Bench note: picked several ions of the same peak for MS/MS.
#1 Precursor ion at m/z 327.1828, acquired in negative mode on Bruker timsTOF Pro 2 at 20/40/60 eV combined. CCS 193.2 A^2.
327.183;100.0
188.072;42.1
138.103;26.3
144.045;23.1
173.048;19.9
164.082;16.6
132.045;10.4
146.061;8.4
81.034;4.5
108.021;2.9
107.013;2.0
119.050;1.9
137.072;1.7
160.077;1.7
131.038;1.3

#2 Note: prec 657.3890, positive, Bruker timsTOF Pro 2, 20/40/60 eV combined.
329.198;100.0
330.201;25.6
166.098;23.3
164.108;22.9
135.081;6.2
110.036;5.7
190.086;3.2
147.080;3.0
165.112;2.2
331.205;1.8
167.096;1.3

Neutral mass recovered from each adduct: 328.1901 from 327.1828 as [M-H]-, 328.1909 from 657.3890 as [2M+H]+.
Question: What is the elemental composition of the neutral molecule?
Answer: C18H24N4O2
Question: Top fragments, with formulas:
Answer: from the [M-H]- precursor, 188.072 C11H10NO2-, 164.082 C8H10N3O-, 144.045 C9H6NO-, 138.103 C7H12N3-, 132.045 C8H6NO-
Question: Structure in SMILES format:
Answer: COc1cccc2c1CCN(C(=O)Nc1cnn(CC(C)C)c1)C2
